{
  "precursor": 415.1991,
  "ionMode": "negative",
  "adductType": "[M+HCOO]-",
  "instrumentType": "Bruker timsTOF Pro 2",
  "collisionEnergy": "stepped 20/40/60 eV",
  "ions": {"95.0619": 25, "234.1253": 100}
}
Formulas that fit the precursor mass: C20H26N4O3 (+1.1 ppm), C17H27F5N2O (-9.3 ppm), C25H26N2O (-9.8 ppm); 57 CHNOPSFCl formulas within 10 ppm. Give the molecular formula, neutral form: C20H26N4O3. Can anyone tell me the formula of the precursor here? C21H27N4O5-. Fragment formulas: 234.1253 C12H16N3O2-; 95.0619 C5H7N2-. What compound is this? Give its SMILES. c1cccc(OC)c1N1CC(C(=O)NCCCn2nc(C)cc2C)CC1=O.
